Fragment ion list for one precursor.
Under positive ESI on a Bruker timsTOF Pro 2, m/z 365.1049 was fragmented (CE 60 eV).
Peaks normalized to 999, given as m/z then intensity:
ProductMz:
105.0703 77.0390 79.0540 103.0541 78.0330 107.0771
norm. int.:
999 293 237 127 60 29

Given [M+Na]+, one obtains M = 365.1049 - 22.9892 = 342.1157 Da.
Formula: C17H18N4O2S, +1.8 ppm, RDBE 11 (one of 78 candidates at 10 ppm).
Explaining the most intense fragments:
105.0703 C8H9+, loss of C9H9N4NaO2S
103.0541 C8H7+, loss of C9H11N4NaO2S
79.0540 C6H7+, loss of C11H11N4NaO2S
78.0330 C5H4N+, loss of C12H14N3NaO2S
77.0390 C6H5+, loss of C11H13N4NaO2S; phenyl
Hit: 2-{4-ethyl-5-[(4-methylphenyl)methanesulfonyl]-4H-1,2,4-triazol-3-yl}pyridine, C17H18N4O2S, c1cc(CS(=O)(=O)c2nnc(-c3ccccn3)n2CC)ccc1C
